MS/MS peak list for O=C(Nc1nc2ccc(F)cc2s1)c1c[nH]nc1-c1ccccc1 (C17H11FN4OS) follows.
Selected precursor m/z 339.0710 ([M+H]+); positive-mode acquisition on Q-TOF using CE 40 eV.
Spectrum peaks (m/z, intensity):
+, 0-5%: 104.0496, 116.0498 | ++, 5-30%: 144.0446, 169.0232 | +++, 30-100%: 171.0555
Collision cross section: 174.1
